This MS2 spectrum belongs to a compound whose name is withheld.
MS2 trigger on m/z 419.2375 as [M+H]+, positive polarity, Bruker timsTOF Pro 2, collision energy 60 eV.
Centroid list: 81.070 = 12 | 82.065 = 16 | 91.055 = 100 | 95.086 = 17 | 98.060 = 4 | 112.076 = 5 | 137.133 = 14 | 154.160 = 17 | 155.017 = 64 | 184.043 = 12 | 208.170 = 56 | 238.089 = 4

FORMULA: C23H34N2O3S
SMILES: Cc1ccc(S(=O)(=O)N2CCC(C(=O)N3CC4(C)CC3CC(C)(C)C4)CC2)cc1
